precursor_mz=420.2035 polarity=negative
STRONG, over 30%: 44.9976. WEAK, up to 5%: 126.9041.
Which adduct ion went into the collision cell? [M+HCOO]-
If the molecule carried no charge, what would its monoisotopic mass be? 375.2059
What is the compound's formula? C22H25N5O
What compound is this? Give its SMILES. Cc1cncn1C1CCN(C(=O)c2cn(CCCC#N)c3ccccc23)CC1
MS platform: Orbitrap ID-X
Collision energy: NCE 60
